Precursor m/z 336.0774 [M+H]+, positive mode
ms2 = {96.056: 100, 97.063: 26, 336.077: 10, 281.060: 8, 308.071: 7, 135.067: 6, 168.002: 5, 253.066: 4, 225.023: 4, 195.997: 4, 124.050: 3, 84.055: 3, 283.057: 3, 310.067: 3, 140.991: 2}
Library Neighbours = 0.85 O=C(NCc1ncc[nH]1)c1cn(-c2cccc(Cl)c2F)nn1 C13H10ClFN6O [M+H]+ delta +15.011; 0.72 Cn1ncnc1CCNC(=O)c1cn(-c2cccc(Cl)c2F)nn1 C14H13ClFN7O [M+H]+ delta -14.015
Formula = C13H11ClFN7O
Precursor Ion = C13H12ClFN7O+
Fragments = 124.050 C5H6N3O+, 96.056 C4H6N3+
Smiles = Cn1ncnc1CNC(=O)c1cn(-c2cccc(Cl)c2F)nn1
Instrument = Bruker timsTOF Pro 2
Collision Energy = 20/40/60 eV combined
Ccs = 179.3
